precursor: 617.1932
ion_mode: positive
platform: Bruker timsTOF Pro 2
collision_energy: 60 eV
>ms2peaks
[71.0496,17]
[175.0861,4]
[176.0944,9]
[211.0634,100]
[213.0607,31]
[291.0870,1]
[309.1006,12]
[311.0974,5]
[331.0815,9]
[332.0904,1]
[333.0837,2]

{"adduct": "[2M+H]+", "neutral_mass": "308.0928", "formula": "C15H17ClN2O3", "rdbe": "8", "smiles": "O=C(Nc1ccc(N2CCCC2=O)c(Cl)c1)C1CCCO1"}
